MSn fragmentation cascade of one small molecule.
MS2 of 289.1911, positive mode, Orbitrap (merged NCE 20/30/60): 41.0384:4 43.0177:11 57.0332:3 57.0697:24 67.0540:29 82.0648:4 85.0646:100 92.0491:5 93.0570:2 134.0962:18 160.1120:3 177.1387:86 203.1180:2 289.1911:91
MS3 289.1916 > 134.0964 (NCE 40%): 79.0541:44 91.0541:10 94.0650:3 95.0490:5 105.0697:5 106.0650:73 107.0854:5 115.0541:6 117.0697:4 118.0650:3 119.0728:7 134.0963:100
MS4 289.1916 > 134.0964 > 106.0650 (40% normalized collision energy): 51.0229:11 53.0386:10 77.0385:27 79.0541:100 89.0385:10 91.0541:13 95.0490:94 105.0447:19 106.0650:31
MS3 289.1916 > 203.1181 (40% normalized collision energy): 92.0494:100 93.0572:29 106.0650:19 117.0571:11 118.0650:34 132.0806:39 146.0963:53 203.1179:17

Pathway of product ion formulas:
C17H25N2O2+ -(C8H13NO2)-> C9H12N+ -(C2H4)-> C7H8N+
C17H25N2O2+ -(C5H10O)-> C12H15N2O+
Adduct: [M+H]+
Give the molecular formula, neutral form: C17H24N2O2
Compound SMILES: O=C(C1CCCCO1)N1CCC(Cc2cccnc2)CC1
